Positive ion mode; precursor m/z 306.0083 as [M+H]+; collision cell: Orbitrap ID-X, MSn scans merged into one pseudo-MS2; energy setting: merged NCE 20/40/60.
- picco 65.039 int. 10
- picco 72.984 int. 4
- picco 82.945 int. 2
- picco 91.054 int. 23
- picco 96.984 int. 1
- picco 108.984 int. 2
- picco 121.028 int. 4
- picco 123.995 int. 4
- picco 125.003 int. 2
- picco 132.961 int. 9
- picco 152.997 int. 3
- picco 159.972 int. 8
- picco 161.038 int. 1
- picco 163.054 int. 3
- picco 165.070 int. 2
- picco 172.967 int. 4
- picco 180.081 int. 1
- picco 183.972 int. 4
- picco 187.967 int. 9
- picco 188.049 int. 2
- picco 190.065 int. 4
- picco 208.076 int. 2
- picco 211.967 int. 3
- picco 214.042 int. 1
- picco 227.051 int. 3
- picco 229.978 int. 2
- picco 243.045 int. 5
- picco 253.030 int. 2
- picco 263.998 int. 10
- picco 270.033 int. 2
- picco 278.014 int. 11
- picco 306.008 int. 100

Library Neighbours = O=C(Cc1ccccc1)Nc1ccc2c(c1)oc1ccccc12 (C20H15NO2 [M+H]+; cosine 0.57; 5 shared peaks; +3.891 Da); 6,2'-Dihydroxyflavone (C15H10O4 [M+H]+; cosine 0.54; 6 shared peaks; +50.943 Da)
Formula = C15H9Cl2NO2
Precursor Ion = C15H10Cl2NO2+
Fragments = 278.014 C14H10Cl2NO+; 243.045 C14H10ClNO+; 159.972 C6H4Cl2N+
Rdbe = 11
Smiles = O=c1cc(Nc2cc(Cl)cc(Cl)c2)c2ccccc2o1
